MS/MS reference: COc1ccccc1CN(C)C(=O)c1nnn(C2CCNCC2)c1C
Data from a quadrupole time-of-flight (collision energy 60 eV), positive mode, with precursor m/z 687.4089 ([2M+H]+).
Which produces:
Dominant [> 30 %]: 121.0654 [C8H9O+]. Intermediate [5–30 %]: 82.0653 [C5H8N+] 91.0548 [C7H7+] 93.0703 [C7H9+]. Minor [≤ 5 %]: 84.0812 [C5H10N+] 136.0764 [C8H10NO+] 153.1390 165.1031 190.0863 244.1337 273.1602.
CCS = 270.2
